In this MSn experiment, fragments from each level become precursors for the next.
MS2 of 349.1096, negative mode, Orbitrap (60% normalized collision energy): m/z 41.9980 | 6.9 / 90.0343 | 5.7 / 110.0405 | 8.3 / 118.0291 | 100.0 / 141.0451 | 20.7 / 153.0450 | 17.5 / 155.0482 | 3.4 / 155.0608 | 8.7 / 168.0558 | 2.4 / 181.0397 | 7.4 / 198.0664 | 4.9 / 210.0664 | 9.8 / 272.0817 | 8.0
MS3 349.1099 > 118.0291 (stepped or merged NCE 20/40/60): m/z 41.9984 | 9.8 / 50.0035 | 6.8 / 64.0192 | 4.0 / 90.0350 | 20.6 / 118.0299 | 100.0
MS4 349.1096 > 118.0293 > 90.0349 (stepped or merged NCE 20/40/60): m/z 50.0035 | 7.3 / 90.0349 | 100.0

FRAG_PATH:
C19H14FN4O2- -(C12H10FN3O)-> C7H4NO- -(CO)-> C6H4N-
Precursor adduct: [M-H]-. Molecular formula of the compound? C19H15FN4O2. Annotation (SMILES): Cc1nnc(-c2ccc3ccn(CC(=O)Nc4ccccc4F)c3c2)o1.
